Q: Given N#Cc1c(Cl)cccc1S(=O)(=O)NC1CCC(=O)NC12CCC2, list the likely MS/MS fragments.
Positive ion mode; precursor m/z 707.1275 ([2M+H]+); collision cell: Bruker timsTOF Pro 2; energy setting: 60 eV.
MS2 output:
82.0654	118	C5H8N+
93.0700	225	C7H9+
95.0860	121	C7H11+
110.0974	169	C7H12N+
121.0650	318	C8H9O+
136.0752	82	C8H10NO+
138.0917	999	C8H12NO+
354.0671	118	C15H17ClN3O3S+
CCS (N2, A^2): 243.1
